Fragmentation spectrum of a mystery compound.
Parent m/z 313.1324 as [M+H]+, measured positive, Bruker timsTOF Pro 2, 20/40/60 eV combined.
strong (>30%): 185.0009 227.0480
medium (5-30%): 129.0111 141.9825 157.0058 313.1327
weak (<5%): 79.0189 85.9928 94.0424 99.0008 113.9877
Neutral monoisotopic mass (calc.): 312.1241
What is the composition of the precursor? C15H22ClN2O3+
Annotated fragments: 227.0480 C11H12ClO3+; 185.0009 C8H6ClO3+; 157.0058 C7H6ClO2+
Which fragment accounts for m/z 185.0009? C8H6ClO3+
Neutral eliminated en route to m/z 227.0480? C4H10N2
What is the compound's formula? C15H21ClN2O3
How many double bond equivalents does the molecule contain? 6
Substructures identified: amide; methoxy; primary amine; benzene ring; pyrrolidine; aryl chloride
Structure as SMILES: CCCOc1c(Cl)cc(C(=O)N2CCC(N)C2)cc1OC
